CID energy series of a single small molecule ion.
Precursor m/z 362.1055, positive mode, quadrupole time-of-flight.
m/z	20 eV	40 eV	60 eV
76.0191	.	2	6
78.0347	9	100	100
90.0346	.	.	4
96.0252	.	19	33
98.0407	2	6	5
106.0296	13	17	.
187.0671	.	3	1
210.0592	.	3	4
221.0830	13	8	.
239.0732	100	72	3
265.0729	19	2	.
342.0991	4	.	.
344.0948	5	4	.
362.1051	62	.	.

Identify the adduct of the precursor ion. [M+H]+
Annotate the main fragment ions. 265.0729 C14H9N4O2+; 239.0732 C13H8FN4+; 96.0252 C5H3FN+
What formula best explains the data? C19H12FN5O2
Can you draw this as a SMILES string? O=C(Nc1ccccc1-c1noc(-c2ncccc2F)n1)c1ccccn1
Which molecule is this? N-{2-[5-(3-fluoropyridin-2-yl)-1,2,4-oxadiazol-3-yl]phenyl}pyridine-2-carboxamide
